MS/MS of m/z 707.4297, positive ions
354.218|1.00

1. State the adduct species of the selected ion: [2M+H]+
2. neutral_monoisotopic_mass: 353.2103
3. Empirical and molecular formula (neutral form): C21H27N3O2
4. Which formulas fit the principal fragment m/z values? 354.218 C21H28N3O2+
5. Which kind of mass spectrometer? Bruker timsTOF Pro 2
6. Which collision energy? 20 eV
7. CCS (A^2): 281.5
